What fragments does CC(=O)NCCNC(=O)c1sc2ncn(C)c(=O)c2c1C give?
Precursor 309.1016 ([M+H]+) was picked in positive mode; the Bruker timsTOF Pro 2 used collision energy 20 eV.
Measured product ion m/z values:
High: [207.0232 [C9H7N2O2S+]]
Mid: [85.0763 [C4H9N2+]	181.0435 [C8H9N2OS+]	209.0208]
Low: [87.0552 [C3H7N2O+]	250.0657 [C11H12N3O2S+]	267.0904 [C11H15N4O2S+]	309.1018 [C13H17N4O3S+]]
